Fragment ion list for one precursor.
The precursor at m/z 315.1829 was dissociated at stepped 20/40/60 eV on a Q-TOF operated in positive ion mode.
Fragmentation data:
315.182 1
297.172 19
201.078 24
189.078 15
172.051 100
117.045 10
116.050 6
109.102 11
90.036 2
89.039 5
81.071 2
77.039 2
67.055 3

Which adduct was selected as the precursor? [M+H]+. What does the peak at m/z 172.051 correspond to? C9H6N3O+. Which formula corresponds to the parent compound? C17H22N4O2. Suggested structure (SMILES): CC1(CNC(=O)c2cnn(-c3ccccc3)n2)CCCCC1O.
